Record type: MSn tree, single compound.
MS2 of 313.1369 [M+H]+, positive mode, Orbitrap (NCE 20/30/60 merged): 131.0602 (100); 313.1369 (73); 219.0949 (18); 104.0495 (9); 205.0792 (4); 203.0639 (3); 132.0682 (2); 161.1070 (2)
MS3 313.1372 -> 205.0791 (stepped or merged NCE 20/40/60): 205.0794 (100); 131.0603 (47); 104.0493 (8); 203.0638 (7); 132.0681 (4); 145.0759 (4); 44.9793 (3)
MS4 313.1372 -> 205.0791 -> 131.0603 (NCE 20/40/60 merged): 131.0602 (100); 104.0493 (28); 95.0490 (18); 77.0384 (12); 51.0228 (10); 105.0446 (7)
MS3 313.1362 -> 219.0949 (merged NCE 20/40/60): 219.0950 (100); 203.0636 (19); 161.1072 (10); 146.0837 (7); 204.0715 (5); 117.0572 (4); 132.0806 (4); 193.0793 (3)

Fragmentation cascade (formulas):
C18H21N2OS+ -(C7H8O)-> C11H13N2S+ -(C3H6S)-> C8H7N2+
{"formula": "C18H20N2OS", "smiles": "Cc1cccc(OCCCSCc2nc3ccccc3[nH]2)c1"}
